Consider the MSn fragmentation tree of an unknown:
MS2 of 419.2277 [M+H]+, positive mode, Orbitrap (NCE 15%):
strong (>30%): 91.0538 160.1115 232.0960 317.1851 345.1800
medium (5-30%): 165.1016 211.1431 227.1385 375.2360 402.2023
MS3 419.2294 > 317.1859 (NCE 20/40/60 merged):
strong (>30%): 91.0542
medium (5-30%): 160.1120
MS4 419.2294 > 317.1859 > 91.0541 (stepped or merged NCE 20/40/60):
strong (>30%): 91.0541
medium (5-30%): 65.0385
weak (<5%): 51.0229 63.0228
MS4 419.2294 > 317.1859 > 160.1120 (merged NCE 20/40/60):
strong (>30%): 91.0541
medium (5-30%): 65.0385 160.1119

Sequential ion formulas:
C21H31N4O5+ -(C3H6N2O2)-> C18H25N2O3+ -(C11H18N2O3)-> C7H7+
C21H31N4O5+ -(C3H6N2O2)-> C18H25N2O3+ -(C7H11NO3)-> C11H14N+
Q: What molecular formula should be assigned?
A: C21H30N4O5
Q: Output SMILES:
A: CC(C)CC(NC(=O)C1CCCN1C(=O)OCc1ccccc1)C(=O)NCC(N)=O
Q: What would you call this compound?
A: Z-Pro-leu-gly-NH2
